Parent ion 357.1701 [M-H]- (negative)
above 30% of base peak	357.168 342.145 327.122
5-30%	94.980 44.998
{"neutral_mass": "358.1780", "formula": "C21H26O5", "fragments": "342.145 C20H22O5-, 327.122 C19H19O5-", "class": "Diarylheptanoids / Cyclic diarylheptanoids", "np_class": "Shikimates and Phenylpropanoids > Diarylheptanoids > Biaryl type diarylheptanoids", "smiles": "COc1c2cc(c(O)c1OC)CCCCC(O)CCc1ccc(O)c-2c1", "name": "Myricanol", "main_family": "Myricaceae", "instrument": "Orbitrap ID-X", "collision_energy": "NCE 30%"}
